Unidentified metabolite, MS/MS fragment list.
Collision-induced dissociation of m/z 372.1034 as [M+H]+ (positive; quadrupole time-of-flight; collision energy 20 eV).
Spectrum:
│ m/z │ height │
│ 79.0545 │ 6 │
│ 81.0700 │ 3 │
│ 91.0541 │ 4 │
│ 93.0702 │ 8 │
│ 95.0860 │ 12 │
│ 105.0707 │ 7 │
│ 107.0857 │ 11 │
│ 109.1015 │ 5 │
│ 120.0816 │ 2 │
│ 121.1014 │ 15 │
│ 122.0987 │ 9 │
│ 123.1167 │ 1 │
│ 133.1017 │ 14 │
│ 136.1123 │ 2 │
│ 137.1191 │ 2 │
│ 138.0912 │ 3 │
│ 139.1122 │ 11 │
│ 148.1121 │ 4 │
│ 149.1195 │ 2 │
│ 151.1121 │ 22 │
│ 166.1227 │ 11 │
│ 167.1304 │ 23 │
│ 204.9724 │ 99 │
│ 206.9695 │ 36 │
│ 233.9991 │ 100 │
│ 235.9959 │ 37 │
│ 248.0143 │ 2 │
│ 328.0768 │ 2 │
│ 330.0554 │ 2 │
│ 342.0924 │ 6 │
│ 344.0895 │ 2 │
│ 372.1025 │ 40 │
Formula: C17H22ClNO4S
Groups: methoxy; sulfonamide; benzene ring; aryl chloride
Smiles: COc1cc(Cl)ccc1S(=O)(=O)N1CC2(CCOCC2)C1C1CC1
